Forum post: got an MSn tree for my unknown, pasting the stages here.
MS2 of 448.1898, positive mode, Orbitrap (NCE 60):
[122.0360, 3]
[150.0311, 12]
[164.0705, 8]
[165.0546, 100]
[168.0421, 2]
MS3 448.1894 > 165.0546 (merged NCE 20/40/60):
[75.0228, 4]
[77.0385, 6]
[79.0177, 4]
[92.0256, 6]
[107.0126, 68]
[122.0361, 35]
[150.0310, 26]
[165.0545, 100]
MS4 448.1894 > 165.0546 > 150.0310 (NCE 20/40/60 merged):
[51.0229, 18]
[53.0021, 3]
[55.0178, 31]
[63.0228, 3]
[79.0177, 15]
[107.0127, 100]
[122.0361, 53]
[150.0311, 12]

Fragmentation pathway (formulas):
C22H30N3O5S+ -(C13H21N3O2S)-> C9H9O3+ -(CH3)-> C8H6O3+
Precursor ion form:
[M+H]+
MolecularFormula:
C22H29N3O5S
Which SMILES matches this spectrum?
COc1cccc(OC)c1C(=O)NCCS(=O)(=O)N1CCN(Cc2ccccc2)CC1
